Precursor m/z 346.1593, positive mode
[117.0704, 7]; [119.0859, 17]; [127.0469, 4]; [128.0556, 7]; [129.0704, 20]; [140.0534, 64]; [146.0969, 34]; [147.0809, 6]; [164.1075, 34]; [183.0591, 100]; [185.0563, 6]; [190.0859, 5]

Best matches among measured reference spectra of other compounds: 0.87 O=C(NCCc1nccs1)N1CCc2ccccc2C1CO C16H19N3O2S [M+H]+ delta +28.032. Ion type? [M+H]+. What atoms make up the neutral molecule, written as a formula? C18H23N3O2S. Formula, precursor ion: C18H24N3O2S+. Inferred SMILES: CCc1cnc(CCNC(=O)N2CCc3ccccc3C2CO)s1. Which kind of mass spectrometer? Bruker timsTOF Pro 2. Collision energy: 40 eV. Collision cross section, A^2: 186.1.
